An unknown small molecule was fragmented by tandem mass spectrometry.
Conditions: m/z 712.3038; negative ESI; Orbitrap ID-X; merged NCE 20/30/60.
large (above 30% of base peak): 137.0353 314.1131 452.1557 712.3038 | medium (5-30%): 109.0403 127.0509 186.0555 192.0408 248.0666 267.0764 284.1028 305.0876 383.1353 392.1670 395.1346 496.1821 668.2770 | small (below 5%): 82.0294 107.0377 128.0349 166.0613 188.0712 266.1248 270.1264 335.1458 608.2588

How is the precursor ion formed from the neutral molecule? [M-H]-. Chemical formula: C32H43N9O10. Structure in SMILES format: CC(=O)NC(CCCN=C(N)N)C(=O)NC(CCC(=O)O)C(=O)NC(C(=O)NC(Cc1ccccc1)C(=O)Nc1ccc([N+](=O)[O-])cc1)C(C)O. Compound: RETF.
